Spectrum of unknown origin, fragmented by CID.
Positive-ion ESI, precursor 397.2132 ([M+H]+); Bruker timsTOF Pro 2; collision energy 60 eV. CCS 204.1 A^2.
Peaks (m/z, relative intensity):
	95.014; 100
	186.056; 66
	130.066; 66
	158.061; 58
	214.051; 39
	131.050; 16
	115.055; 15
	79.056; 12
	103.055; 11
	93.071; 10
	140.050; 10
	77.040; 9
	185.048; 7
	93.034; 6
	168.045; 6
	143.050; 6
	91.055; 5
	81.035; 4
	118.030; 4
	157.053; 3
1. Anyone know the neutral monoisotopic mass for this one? 396.2049
2. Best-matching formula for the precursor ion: C23H29N2O4+
3. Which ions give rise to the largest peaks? 214.051 C12H8NO3+, 186.056 C11H8NO2+, 158.061 C10H8NO+, 131.050 C9H7O+, 130.066 C9H8N+, 95.014 C5H3O2+, 93.071 C7H9+, 79.056 C6H7+
4. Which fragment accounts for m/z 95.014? C5H3O2+
5. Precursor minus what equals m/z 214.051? C11H21NO
6. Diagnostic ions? 77.040 = phenyl
7. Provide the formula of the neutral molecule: C23H28N2O4
8. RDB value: 11
9. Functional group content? amide, benzene ring, furan
10. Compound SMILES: C(=O)(Nc1cccc(C(=O)NC2CC(OCC)C23CCCCC3)c1)c1ccco1
